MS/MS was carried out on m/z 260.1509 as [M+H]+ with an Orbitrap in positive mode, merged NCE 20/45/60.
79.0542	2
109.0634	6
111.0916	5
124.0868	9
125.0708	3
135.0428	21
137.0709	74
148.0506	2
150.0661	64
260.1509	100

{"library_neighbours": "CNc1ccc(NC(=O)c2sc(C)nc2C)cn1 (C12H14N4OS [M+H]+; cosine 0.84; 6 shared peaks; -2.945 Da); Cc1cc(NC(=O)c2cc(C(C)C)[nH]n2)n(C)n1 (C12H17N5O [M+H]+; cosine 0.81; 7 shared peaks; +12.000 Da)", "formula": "C13H17N5O", "precursor_ion": "C13H18N5O+", "groups": "amide; pyridine; pyrazole", "smiles": "CNc1ccc(NC(=O)c2c(C)nn(C)c2C)cn1"}
